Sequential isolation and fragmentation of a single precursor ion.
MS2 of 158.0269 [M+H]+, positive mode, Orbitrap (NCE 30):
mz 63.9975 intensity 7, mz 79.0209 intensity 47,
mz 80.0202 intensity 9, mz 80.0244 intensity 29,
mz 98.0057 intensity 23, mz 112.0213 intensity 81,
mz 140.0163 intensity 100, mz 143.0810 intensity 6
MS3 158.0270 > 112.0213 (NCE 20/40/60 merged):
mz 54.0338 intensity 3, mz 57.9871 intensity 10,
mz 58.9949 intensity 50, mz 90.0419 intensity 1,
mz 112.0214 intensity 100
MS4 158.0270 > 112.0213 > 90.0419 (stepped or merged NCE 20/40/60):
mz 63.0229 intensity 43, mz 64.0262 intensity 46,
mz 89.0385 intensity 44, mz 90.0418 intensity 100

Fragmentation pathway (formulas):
C6H8NO2S+ -(CH2O2)-> C5H6NS+
Give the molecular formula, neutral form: C6H7NO2S
Identify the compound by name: 3-(2-Thiazolyl)propionic acid
Give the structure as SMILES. O=C(O)CCc1nccs1
